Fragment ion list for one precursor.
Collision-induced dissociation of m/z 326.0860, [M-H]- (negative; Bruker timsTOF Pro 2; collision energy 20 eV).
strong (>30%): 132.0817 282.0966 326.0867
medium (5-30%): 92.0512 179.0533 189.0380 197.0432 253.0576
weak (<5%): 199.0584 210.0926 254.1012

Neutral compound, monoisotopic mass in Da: 327.0929. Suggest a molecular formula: C18H17NO3S. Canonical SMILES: N1(C(=O)c2ccc(C)cc2Sc2ccccc2)CC(C(=O)O)C1. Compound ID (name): 1-[4-methyl-2-(phenylsulfanyl)benzoyl]azetidine-3-carboxylic acid.
